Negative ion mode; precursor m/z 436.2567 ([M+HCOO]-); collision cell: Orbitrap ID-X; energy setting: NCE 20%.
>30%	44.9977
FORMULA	C20H33N5O3
GROUPS	lactam, methoxy, urea, pyrazole
SMILES	CCC1(C)CN(C(=O)NCC2CC(=O)N(CCOC)C2c2cnn(C)c2C)C1
